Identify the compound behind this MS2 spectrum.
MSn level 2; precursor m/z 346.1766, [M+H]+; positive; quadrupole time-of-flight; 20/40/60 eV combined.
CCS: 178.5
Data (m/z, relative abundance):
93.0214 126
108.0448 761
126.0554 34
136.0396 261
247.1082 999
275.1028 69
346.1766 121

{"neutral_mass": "345.1689", "precursor_ion": "C18H24N3O4+", "fragments": "247.1082 C13H15N2O3+; 136.0396 C7H6NO2+; 108.0448 C6H6NO+", "formula": "C18H23N3O4", "rdbe": "9", "groups": "amide, methoxy, pyridine, pyrrolidine", "smiles": "COc1cccc(C(=O)N2C(C(=O)N3CCCC3)CC3OCCC32)n1"}
